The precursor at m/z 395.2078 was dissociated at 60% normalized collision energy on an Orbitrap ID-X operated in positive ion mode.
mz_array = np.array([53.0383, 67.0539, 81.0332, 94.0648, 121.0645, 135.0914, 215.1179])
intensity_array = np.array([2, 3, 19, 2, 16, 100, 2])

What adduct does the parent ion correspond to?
[M+H]+
Uncharged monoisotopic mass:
394.2005
Formulas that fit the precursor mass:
C22H26N4O3 (+0.1 ppm), C22H34O2S2 (+1.3 ppm), C20H31N2O4P (-4.1 ppm); 36 CHNOPSFCl formulas within 5 ppm
What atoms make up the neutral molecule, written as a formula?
C22H26N4O3
Precursor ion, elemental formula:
C22H27N4O3+
Identify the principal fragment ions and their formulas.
135.0914 C8H11N2+, 121.0645 C8H9O+, 81.0332 C5H5O+
Is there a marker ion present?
121.0645 = methoxybenzyl
Please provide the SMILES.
COc1ccc(CNC(=O)N(Cc2ccco2)Cc2nn(C)c3c2CCC3)cc1
